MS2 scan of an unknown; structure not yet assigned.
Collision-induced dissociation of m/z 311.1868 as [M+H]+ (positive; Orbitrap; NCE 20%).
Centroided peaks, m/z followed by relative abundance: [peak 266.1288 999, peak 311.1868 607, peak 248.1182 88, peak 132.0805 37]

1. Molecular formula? C18H22N4O
2. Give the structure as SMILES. CN(C)C(=O)c1cccnc1N1CCC(c2ccccn2)CC1
